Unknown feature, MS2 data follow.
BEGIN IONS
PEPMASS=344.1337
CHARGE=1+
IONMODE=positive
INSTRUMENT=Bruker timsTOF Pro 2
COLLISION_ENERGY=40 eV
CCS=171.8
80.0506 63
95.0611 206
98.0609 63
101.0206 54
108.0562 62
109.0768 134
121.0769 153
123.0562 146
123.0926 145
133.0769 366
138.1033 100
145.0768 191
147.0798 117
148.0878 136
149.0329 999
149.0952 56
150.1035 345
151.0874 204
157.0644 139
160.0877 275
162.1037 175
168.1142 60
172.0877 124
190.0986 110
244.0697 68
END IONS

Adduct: [M+H]+
Formula: C14H16F3N5O2
Groups: amide, pyrazole, trifluoromethyl
Smiles: c1cn(CC(=O)NC2CCOC2c2ccnn2C)nc1C(F)(F)F
